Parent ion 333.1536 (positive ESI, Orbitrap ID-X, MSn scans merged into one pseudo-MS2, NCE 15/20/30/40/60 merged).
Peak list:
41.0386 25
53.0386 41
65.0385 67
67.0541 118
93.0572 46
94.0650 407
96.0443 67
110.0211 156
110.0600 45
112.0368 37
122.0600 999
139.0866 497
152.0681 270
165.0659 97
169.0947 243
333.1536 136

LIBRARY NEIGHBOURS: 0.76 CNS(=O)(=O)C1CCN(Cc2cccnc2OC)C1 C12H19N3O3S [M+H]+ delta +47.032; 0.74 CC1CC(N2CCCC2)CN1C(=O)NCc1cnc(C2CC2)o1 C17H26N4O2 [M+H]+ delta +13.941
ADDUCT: [M+H]+
FORMULA: C14H19F3N4O2
GROUPS: tertiary amine; urea; pyridine; pyrrolidine; trifluoromethyl
SMILES: Cc1c[nH]c(=O)c(CNC(=O)NC2CCN(CC(F)(F)F)C2)c1
